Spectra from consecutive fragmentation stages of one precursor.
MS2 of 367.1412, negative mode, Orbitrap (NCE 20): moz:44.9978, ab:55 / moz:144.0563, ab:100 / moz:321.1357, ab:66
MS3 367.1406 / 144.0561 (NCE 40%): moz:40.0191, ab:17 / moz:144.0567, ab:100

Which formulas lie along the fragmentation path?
C19H19N4O4-, minus C11H13NO4 gives C8H6N3-
1. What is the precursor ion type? [M+HCOO]-
2. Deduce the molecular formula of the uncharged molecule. C18H18N4O2
3. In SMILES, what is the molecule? COc1ccc(C(=O)NCCn2ccnc2-c2cccnc2)cc1
